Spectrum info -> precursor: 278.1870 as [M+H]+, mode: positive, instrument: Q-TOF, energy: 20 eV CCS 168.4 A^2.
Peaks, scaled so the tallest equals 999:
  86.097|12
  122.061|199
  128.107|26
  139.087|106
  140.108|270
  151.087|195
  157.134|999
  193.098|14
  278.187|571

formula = C15H23N3O2
smiles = Cc1ccc(O)c(CNCCC(=O)N2CCCCC2)n1
name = 3-{[(3-hydroxy-6-methylpyridin-2-yl)methyl]amino}-1-(piperidin-1-yl)propan-1-one
